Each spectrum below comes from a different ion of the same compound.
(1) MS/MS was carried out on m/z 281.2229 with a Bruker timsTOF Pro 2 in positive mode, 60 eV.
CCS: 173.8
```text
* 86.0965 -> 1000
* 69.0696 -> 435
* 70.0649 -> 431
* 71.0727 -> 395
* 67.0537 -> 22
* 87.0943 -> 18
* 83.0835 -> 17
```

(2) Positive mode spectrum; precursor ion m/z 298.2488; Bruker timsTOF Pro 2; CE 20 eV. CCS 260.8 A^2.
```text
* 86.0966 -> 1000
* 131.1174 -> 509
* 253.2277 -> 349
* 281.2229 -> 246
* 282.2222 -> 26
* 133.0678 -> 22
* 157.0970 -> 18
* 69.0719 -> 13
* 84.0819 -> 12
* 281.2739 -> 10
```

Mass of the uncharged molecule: 297.2422 from 281.2229 as [M+H-NH3]+; 297.2415 from 298.2488 as [M+H]+.
FORMULA	C16H31N3O2
FRAGMENTS	from the [M+H-NH3]+ precursor, 86.0965 C5H12N+; 71.0727 C4H9N+; 70.0649 C4H8N+; 69.0696 C5H9+
SMILES	CC(C)(C)C(NC(=O)NCC1CCCCCCC1)C(N)=O
